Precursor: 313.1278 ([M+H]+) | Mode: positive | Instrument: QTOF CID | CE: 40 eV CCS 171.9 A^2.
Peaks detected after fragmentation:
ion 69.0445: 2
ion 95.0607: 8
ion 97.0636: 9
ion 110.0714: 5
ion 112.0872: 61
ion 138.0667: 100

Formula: C14H15F3N4O
Structure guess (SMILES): Cc1cc(NC(=O)NC(c2ccccc2)C(F)(F)F)n(C)n1
